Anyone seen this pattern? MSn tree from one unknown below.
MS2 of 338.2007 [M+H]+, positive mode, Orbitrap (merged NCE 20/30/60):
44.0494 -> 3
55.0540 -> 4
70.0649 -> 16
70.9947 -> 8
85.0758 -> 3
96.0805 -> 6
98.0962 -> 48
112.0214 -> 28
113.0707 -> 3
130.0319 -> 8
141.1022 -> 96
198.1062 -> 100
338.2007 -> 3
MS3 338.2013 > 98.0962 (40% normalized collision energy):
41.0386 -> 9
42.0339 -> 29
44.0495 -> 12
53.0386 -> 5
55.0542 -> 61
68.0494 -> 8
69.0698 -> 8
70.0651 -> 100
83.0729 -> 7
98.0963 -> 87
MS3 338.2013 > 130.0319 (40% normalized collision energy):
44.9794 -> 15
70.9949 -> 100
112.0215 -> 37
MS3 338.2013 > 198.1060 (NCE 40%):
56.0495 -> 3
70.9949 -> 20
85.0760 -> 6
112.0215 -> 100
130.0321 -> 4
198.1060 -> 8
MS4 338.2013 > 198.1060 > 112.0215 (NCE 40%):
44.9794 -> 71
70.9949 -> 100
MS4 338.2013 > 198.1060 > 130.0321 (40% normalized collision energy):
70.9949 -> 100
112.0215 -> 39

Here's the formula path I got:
C16H28N5OS+ -(C10H16N4OS)-> C6H12N+
C16H28N5OS+ -(C7H12N2O)-> C9H16N3S+ -(C4H10N2)-> C5H6NS+
Best-fit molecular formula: C16H27N5OS
Please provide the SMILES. Cc1nc(CN2CCN(C(=O)NC3CCN(C)CC3)CC2)cs1
